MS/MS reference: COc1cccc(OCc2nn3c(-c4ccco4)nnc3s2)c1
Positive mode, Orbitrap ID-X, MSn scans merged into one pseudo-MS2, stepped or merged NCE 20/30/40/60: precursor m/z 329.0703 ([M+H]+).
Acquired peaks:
strong (>30%): 94.029 179.015 206.026 [C8H6N4OS+] 329.070 [C15H13N4O3S+]
medium (5-30%): 85.993 95.049 [C6H7O+] 110.990 136.050 137.060 [C8H9O2+] 162.055 163.063 168.023
weak (<5%): 84.985 109.065 [C7H9O+] 125.059 [C7H9O2+] 148.039
